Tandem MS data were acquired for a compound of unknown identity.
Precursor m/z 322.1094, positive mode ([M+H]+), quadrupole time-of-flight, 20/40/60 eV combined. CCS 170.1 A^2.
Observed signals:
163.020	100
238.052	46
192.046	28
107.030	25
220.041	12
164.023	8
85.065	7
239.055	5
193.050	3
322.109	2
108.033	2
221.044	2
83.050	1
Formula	C16H16FNO5
Smiles	O=C(O)CN(C(=O)c1cc2cc(F)ccc2o1)C1CCOCC1
